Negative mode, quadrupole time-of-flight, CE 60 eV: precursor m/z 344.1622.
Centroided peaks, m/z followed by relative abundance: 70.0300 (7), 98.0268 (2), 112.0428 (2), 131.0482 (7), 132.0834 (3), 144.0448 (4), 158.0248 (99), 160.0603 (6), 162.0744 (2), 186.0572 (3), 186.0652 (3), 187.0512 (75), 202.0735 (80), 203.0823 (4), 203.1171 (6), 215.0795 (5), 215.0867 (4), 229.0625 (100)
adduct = [M-H]-
neutral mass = 345.1689
precursor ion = C18H22N3O4-
fragments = 229.0625 C12H9N2O3-; 202.0735 C11H10N2O2-; 158.0248 C9H4NO2-
formula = C18H23N3O4
groups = amide, imide, benzene ring
smiles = CCC(=O)NCC(=O)Nc1ccc(C2(CC)CCC(=O)NC2=O)cc1
